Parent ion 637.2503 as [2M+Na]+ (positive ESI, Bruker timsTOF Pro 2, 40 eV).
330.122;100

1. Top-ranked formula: C18H17N3O2
2. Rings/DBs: 12
